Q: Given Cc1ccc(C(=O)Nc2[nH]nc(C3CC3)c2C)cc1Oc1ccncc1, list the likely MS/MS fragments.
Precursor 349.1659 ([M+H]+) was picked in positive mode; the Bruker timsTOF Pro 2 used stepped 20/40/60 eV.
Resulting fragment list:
<pre>
349.1667:1.00 C20H21N4O2+
185.0839:0.34
184.0759:0.16 C12H10NO+
331.1560:0.14 C20H19N4O+
229.0973:0.14 C13H13N2O2+
212.0713:0.07 C13H10NO2+
170.0604:0.07 C11H8NO+
211.0873:0.06 C13H11N2O+
</pre>
CCS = 197.1
